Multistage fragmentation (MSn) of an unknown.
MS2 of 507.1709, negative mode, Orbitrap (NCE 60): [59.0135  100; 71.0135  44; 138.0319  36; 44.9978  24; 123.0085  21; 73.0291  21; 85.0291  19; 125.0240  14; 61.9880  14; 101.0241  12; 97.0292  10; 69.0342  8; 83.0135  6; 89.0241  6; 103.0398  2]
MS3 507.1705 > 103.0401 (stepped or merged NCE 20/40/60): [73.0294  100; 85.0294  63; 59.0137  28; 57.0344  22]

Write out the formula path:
C21H31O14- -(C17H24O11)-> C4H7O3-
Note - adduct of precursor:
[M+HCOO]-
Formula:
C20H30O12
Compound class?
Organic oxygen compounds > Organooxygen compounds > Carbohydrates and carbohydrate conjugates
Resolved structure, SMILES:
COc1ccc(OC2OC(COC3OC(C)C(O)C(O)C3O)C(O)C(O)C2O)cc1OC
